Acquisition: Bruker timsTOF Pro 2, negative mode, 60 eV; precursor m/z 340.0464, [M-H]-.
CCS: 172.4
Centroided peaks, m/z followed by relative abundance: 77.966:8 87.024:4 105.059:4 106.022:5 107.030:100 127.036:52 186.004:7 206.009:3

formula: C15H13F2NO4S
smiles: Cc1cc(S(=O)(=O)Nc2cccc(C(=O)O)c2C)c(F)cc1F
